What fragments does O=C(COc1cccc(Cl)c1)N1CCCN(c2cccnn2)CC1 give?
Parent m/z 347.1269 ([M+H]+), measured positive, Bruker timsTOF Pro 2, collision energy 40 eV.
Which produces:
{"peak_mz": [99.069, 108.056, 122.072, 134.072, 135.079, 136.088, 141.011, 148.087, 162.103, 179.130, 219.124, 347.127], "abundance": [31, 27, 52, 42, 25, 100, 31, 26, 17, 38, 17, 18]}
